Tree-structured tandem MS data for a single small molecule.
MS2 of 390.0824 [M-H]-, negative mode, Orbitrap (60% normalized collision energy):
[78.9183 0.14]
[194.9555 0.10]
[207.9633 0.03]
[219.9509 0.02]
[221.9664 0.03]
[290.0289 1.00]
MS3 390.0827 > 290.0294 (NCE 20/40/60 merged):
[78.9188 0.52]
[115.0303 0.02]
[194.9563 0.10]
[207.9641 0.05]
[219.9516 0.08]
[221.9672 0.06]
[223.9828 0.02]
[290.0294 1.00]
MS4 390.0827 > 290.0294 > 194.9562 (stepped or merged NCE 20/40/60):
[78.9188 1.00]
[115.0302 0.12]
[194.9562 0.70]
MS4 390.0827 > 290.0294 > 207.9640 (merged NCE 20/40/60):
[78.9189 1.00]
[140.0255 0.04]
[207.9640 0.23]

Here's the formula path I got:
C18H21BrN3O2- -(C5H8O2)-> C13H13BrN3- -(C6H9N)-> C7H4BrN2-
C18H21BrN3O2- -(C5H8O2)-> C13H13BrN3- -(C5H8N)-> C8H5BrN2-
1. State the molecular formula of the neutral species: C18H22BrN3O2
2. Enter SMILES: CC(C)(C)OC(=O)N1C2CCC(C2)C1c1nc2ccc(Br)cc2[nH]1
